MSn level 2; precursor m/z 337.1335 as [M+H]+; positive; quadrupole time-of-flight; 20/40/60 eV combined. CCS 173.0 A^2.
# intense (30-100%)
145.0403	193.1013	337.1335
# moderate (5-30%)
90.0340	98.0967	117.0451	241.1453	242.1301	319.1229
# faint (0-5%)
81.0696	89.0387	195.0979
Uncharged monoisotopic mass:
336.1256
What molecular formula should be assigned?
C15H20N4O3S
Annotate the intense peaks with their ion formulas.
319.1229 C15H19N4O2S+, 242.1301 C14H16N3O+, 241.1453 C14H17N4+, 145.0403 C8H5N2O+, 117.0451 C7H5N2+, 98.0967 C6H12N+, 90.0340 C6H4N+
Connectivity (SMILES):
CS(=O)(=O)NCC1CCCCN1C(=O)c1n[nH]c2ccccc12
Compound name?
N-{[1-(1H-indazole-3-carbonyl)piperidin-2-yl]methyl}methanesulfonamide
